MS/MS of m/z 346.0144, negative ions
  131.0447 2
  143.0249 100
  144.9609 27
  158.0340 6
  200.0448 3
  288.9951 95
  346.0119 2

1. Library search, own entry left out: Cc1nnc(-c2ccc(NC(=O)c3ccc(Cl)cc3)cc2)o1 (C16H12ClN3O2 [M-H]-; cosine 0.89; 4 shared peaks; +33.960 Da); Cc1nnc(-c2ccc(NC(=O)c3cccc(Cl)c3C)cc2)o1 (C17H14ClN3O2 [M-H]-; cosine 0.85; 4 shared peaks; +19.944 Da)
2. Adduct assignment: [M-H]-
3. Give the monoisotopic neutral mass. 347.0228
4. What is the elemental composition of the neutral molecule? C16H11Cl2N3O2
5. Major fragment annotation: 200.0448 C10H6N3O2-; 158.0340 C8H4N3O-; 144.9609 C6H3Cl2-; 143.0249 C8H3N2O-
6. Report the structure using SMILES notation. Cc1nnc(-c2ccc(NC(=O)c3ccc(Cl)cc3Cl)cc2)o1
7. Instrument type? Bruker timsTOF Pro 2
8. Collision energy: 40 eV
9. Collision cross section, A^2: 183.5
